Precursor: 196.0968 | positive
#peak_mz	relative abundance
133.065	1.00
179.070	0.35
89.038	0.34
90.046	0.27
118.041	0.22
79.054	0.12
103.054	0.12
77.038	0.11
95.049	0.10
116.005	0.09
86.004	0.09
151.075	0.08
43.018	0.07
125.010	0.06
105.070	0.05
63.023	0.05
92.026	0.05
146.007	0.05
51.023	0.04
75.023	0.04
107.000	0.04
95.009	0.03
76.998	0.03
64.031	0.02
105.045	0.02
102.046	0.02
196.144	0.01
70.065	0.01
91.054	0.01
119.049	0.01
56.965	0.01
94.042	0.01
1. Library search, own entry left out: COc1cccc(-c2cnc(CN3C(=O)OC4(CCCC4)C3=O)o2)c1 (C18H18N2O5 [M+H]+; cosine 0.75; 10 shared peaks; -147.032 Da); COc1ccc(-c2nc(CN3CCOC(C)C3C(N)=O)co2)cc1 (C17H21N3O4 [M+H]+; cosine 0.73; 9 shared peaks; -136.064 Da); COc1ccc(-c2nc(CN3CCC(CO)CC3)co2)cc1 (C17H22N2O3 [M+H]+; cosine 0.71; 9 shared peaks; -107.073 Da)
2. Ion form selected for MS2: [M+H]+
3. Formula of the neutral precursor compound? C10H13NO3
4. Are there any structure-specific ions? 77.038 = phenyl
5. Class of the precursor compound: Organic acids and derivatives / Carboxylic acids and derivatives
6. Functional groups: carboxylic acid, methoxy, primary amine, benzene ring
7. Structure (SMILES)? COc1ccc(C(C)(N)C(=O)O)cc1
8. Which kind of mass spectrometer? Orbitrap ID-X, MSn scans merged into one pseudo-MS2
9. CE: NCE 20/30/40/60 merged
